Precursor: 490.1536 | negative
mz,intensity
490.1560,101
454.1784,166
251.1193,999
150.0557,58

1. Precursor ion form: [M+Cl]-
2. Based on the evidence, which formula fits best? C27H25N3O4
3. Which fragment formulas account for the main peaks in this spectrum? 454.1784 C27H24N3O4-, 251.1193 C16H15N2O-, 150.0557 C8H8NO2-
4. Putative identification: 1-(4-acetyl-3,4-dihydro-2H-1,4-benzoxazine-2-carbonyl)-N-phenyl-1,2,3,4-tetrahydroquinoline-2-carboxamide
5. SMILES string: CC(=O)N1CC(C(=O)N2c3ccccc3CCC2C(=O)Nc2ccccc2)Oc2ccccc21
6. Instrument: Orbitrap ID-X
7. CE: 15% (normalized)
